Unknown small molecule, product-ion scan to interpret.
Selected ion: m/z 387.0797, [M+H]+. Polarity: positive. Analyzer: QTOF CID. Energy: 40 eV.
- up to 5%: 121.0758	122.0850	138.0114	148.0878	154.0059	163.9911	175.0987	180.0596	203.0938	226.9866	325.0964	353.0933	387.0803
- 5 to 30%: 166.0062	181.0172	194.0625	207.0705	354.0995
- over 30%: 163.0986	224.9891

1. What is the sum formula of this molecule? C17H15ClN6OS
2. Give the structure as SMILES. Cc1nc2nc(SCc3nc4ccc(Cl)cc4c(=O)[nH]3)nn2c(C)c1C
